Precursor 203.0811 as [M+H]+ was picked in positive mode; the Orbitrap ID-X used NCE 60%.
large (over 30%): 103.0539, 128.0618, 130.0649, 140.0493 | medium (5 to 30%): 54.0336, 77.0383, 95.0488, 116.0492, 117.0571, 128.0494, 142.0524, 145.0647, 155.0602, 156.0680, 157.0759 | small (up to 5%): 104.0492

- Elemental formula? C11H10N2O2
- Annotation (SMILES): O=C(O)Cc1cn[nH]c1-c1ccccc1
